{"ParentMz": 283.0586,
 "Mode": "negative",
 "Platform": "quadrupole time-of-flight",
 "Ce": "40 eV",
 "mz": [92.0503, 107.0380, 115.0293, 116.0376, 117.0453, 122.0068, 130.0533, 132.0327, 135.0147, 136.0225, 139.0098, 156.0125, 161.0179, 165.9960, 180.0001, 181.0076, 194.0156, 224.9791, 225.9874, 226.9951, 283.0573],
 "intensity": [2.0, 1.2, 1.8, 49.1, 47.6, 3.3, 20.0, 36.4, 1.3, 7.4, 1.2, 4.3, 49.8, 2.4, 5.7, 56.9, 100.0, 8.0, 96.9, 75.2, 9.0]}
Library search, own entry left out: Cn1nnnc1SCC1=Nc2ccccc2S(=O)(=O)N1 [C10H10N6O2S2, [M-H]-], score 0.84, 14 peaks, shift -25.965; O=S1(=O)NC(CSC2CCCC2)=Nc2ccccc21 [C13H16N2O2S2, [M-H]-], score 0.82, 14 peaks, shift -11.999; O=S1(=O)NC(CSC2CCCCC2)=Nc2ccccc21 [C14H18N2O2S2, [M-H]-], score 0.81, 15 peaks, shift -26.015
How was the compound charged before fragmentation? [M-H]-
Deduce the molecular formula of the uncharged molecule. C12H16N2O2S2
Write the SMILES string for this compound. CC(C)(C)SCC1=Nc2ccccc2S(=O)(=O)N1
